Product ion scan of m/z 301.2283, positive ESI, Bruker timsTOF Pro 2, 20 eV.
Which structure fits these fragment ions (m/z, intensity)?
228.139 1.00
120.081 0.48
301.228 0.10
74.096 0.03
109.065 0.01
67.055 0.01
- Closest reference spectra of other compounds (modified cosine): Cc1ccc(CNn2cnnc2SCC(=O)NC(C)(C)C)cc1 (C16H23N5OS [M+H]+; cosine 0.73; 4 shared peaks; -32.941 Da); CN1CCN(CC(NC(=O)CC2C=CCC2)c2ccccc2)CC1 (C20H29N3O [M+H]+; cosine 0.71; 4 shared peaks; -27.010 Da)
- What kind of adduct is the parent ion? [M+H]+
- What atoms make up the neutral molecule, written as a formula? C19H28N2O
- Annotated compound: 2-(cyclopent-2-en-1-yl)-N-[2-(diethylamino)-2-phenylethyl]acetamide
- Proposed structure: CCN(CC)C(CNC(=O)CC1C=CCC1)c1ccccc1
